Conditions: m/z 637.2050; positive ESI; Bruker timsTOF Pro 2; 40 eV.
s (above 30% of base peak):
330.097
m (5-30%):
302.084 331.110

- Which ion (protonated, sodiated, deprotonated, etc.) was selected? [2M+Na]+
- From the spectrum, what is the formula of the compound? C16H13N5O2
- Identify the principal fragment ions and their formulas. 330.097 C16H13N5NaO2+
